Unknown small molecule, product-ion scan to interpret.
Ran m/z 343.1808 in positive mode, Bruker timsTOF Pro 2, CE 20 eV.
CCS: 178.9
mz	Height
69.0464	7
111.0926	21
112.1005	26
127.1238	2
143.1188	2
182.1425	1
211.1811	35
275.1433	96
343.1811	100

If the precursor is [M+H]+, then M = 343.1808 - 1.0073 = 342.1735 Da.
45 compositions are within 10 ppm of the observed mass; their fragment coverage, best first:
C23H22N2O +0.9 ppm, 96%
C15H26N4O3S +2.8 ppm, 96%
C16H19FN8 +5.4 ppm, 96%
C12H24F2N4O5 +6.0 ppm, 96%
C17H27ClN2O3 +7.3 ppm, 96%
C15H26N4O3S and C23H22N2O tie on the fragments. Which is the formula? C15H26N4O3S (+2.8 ppm, RDBE 5).
Product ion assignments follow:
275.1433 C12H23N2O3S+, loss of C3H4N2
112.1005 C6H12N2+, loss of C9H15N2O3S
111.0926 C6H11N2+, loss of C9H16N2O3S
69.0464 C3H5N2+, loss of C12H22N2O3S
Substructure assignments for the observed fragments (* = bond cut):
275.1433 *C1CN(S(=O)(=O)CCC2CCCO2)CCN1CC
112.1005 *C1CN(*)CCN1CC
111.0926 *C1CN(*)CCN1CC
69.0464 *c1ncc[nH]1
Final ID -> CCN1CCN(S(=O)(=O)CCC2CCCO2)CC1c1ncc[nH]1 | C15H26N4O3S
